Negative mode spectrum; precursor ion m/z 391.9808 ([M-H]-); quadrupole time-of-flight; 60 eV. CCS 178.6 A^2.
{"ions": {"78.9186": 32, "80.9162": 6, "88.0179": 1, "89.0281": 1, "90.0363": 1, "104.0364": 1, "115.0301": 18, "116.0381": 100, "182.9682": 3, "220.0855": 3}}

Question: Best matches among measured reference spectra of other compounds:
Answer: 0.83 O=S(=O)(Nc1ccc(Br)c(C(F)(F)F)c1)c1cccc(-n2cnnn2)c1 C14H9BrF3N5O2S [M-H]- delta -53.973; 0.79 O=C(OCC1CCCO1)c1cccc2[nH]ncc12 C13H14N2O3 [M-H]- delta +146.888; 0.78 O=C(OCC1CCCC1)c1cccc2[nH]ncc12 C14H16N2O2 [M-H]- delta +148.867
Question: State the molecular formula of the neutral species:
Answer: C14H12BrN5O2S
Question: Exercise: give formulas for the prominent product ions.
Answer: 78.9186 Br-
Question: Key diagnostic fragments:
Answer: 78.9186 = bromide
Question: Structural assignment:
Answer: Cc1cc(NS(=O)(=O)c2cccc(-n3cnnn3)c2)ccc1Br
